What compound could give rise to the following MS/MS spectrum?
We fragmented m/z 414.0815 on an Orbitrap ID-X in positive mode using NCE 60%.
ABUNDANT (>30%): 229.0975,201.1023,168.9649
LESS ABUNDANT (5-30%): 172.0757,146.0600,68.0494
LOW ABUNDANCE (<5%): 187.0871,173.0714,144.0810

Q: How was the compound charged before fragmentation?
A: [M+H]+
Q: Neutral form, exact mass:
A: 413.0739
Q: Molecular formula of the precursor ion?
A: C20H21BrN3O2+
Q: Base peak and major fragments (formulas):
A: 229.0975 C13H13N2O2+, 201.1023 C12H13N2O+, 172.0757 C11H10NO+, 168.9649 C7H6Br+, 146.0600 C9H8NO+
Q: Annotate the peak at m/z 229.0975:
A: C13H13N2O2+
Q: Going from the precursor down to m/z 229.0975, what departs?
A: C7H8BrN
Q: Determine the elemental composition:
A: C20H20BrN3O2
Q: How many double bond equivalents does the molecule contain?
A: 12
Q: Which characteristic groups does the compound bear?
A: amide, benzene ring, pyrimidine, aryl bromide
Q: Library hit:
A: N-[(4-BROMOPHENYL)METHYL]-3-(3,8-DIMETHYL-4-OXO-3,4-DIHYDROQUINAZOLIN-2-YL)PROPANAMIDE
Q: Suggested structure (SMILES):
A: Cc1cccc2c(=O)n(C)c(CCC(=O)NCc3ccc(Br)cc3)nc12
